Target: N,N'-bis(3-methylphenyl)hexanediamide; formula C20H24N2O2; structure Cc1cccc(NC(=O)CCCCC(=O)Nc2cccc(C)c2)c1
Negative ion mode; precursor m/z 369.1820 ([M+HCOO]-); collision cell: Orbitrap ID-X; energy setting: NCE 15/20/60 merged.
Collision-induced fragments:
# | mass | I(rel) | annotation
1 | 44.998 | 16 | 
2 | 81.034 | 11 | C5H5O-
3 | 83.050 | 54 | C5H7O-
4 | 106.066 | 36 | C7H8N-
5 | 216.102 | 9 | C13H14NO2-
6 | 323.175 | 100 | C20H23N2O2-
